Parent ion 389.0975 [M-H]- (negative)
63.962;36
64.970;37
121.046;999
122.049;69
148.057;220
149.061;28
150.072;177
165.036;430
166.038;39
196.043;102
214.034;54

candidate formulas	C19H19FN2O4S (-0.5 ppm), C11H23FN4O6S2 (+1.2 ppm), C21H23ClO3S (-2.2 ppm), C20H20F2N2S2 (+3.0 ppm); 172 CHNOPSFCl formulas within 10 ppm
formula	C19H19FN2O4S
fragments	196.043 C9H10NO2S-; 165.036 C9H6FO2-; 150.072 C9H9FN-; 148.057 C9H7FN-; 121.046 C8H6F-
rdbe	11
groups	carboxylic acid; sulfonamide; benzene ring; aryl fluoride
smiles	O=C(O)c1cc(F)cc2c1CN(S(=O)(=O)N1CCc3ccccc3C1)CC2
name	6-fluoro-2-(1,2,3,4-tetrahydroisoquinoline-2-sulfonyl)-1,2,3,4-tetrahydroisoquinoline-8-carboxylic acid
instrument	Bruker timsTOF Pro 2
collision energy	40 eV
ccs	197.6
